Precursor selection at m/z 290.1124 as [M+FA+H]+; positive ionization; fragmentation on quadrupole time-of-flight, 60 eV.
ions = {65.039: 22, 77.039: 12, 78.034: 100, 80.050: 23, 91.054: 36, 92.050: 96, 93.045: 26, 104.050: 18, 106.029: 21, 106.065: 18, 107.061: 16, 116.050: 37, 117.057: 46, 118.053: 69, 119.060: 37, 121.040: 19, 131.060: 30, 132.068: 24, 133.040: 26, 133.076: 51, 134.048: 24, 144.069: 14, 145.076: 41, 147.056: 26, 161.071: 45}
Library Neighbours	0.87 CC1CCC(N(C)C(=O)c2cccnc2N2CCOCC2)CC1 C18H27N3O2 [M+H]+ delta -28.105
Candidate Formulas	C6H18FN5S2 (+3.6 ppm), C7H18ClN3O4 (+4.4 ppm), C13H13N3O2 (-4.7 ppm), C11H12F3N3 (+5.4 ppm), C10H14FN3O3 (-9.4 ppm); 14 CHNOPSFCl formulas within 10 ppm
Formula	C13H13N3O2
Fragments	118.053 C7H6N2+; 92.050 C6H6N+; 78.034 C5H4N+
Smiles	Cn1cccc1C(=O)Nc1ccc(C(N)=O)cc1
